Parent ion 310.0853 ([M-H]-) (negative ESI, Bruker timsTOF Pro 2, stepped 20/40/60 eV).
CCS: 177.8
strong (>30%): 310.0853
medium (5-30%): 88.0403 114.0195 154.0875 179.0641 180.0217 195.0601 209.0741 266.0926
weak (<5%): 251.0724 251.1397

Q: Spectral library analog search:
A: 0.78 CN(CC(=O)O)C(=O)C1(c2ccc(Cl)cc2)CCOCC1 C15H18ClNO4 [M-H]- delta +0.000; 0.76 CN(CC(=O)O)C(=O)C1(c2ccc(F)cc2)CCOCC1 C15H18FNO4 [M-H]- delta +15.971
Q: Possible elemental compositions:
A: C14H18FN3S2 (-0.1 ppm), C15H18ClNO4 (+0.5 ppm), C16H13N3O4 (+6.3 ppm), C11H22NO5PS (-9.8 ppm); 49 CHNOPSFCl formulas within 10 ppm
Q: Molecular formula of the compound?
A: C15H18ClNO4
Q: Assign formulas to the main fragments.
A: 251.0724 C13H14ClNO2-; 209.0741 C12H14ClO-; 195.0601 C11H12ClO-; 180.0217 C9H7ClNO-; 179.0641 C11H12Cl-; 154.0875 C8H12NO2-; 114.0195 C4H4NO3-; 88.0403 C3H6NO2-
Q: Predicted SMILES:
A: CN(CC(=O)O)C(=O)C1(c2ccccc2Cl)CCOCC1
